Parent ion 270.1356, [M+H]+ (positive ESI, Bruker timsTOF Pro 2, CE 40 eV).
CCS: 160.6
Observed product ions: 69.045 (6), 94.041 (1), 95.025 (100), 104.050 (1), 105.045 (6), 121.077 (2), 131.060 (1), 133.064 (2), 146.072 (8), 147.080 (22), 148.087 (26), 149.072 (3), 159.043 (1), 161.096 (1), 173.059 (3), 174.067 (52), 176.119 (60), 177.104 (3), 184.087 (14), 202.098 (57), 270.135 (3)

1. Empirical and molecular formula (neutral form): C14H15N5O
2. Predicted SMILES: c1cc2c(cc1C)nc(NC(=O)c1cc[nH]n1)n2CC
